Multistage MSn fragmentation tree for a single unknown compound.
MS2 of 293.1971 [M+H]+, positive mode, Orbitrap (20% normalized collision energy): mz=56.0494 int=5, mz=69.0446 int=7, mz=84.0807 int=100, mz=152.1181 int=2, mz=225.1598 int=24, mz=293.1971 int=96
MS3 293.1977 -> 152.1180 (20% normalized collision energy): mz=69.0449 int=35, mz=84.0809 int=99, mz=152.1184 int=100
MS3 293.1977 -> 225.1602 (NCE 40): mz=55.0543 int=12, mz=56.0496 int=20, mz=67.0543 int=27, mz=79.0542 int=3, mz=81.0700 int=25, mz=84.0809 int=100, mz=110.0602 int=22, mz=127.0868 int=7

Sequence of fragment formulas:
C15H25N4O2+ -(C7H11NO2)-> C8H14N3+
C15H25N4O2+ -(C3H4N2)-> C12H21N2O2+
Q: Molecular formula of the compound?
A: C15H24N4O2
Q: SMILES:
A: O=C(NC1CCC(O)CC1)N1CCC(n2ccnc2)CC1
